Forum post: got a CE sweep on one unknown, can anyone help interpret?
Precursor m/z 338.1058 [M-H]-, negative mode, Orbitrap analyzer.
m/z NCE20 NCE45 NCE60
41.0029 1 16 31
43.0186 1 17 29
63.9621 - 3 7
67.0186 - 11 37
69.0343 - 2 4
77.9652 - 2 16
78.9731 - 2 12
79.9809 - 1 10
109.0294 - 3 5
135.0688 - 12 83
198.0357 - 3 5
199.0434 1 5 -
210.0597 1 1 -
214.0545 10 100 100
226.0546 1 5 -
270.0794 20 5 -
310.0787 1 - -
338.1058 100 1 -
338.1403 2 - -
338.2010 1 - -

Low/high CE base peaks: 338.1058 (C16H20NO5S-) / 214.0545 (C9H12NO3S-).
Dominant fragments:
270.0794 C12H16NO4S-, 214.0545 C9H12NO3S-, 79.9809 H2NO2S-, 78.9731 HNO2S-, 77.9652 NO2S-, 67.0186 C4H3O-, 43.0186 C2H3O-, 41.0029 C2HO-
Candidate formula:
C16H21NO5S
Structure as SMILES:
COc1cc(C)c(C)cc1S(=O)(=O)NCCC(O)c1ccco1
